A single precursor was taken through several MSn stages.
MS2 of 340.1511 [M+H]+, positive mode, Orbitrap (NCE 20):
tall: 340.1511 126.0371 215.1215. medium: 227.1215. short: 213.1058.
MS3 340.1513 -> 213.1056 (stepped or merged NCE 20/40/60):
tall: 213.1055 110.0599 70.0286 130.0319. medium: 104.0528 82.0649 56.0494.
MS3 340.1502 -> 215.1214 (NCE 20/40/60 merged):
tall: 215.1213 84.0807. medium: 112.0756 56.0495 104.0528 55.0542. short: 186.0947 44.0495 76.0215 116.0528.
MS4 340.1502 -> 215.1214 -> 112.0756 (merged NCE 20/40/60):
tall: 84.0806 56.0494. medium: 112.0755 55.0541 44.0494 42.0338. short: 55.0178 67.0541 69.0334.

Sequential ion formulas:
C16H26N3OS2+ -(C6H9NS)-> C10H17N2OS+
C16H26N3OS2+ -(C6H7NS)-> C10H19N2OS+ -(C4H9NS)-> C6H10NO+
Which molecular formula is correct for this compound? C16H25N3OS2
Enter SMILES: c1(CN2CCCC(C(=O)N3CCSCC3)C2)sc(C)nc1C
